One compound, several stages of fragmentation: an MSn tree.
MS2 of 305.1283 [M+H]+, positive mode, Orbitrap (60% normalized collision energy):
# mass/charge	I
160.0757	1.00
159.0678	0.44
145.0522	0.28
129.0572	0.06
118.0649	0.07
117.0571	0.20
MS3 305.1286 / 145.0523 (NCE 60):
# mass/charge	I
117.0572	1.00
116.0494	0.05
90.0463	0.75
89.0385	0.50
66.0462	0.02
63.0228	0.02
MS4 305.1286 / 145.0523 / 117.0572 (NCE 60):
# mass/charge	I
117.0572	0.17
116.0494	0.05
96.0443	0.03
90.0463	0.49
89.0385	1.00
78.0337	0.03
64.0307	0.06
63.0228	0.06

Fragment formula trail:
C19H17N2O2+, minus C10H10NO gives C9H7NO+, minus CO gives C8H7N+
FORMULA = C19H16N2O2
SMILES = c12cc(OC)ccc1nccc2C(=O)N1Cc2ccccc2C1
